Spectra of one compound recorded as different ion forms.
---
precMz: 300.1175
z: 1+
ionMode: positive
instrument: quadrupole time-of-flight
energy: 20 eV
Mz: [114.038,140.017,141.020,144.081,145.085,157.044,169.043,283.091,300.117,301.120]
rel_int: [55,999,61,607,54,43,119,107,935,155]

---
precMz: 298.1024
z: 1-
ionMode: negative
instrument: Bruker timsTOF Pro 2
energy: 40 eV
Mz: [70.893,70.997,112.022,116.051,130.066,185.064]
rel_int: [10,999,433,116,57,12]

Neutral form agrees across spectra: 299.1102 from 300.1175 as [M+H]+; 299.1097 from 298.1024 as [M-H]-.
- What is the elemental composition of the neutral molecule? C16H17N3OS
- Interpreted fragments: from the [M-H]- precursor, 130.066 C9H8N-; 116.051 C8H6N-; 112.022 C5H6NS-
- State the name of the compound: N-[2-(1H-indol-3-yl)ethyl]-2,4-dimethyl-1,3-thiazole-5-carboxamide
- Top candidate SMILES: Cc1nc(C)c(C(=O)NCCc2c[nH]c3ccccc23)s1
